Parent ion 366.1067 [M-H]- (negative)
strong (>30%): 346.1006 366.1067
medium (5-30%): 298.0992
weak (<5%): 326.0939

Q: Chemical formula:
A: C17H16F3N3O3
Q: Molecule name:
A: N-ethyl-N-[(furan-3-yl)methyl]-2-oxo-3-(2,2,2-trifluoroethyl)-2,3-dihydro-1H-1,3-benzodiazole-5-carboxamide
Q: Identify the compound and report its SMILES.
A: CCN(Cc1ccoc1)C(=O)c1ccc2[nH]c(=O)n(CC(F)(F)F)c2c1
Q: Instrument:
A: Bruker timsTOF Pro 2
Q: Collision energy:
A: 20 eV
Q: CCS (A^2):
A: 183.1
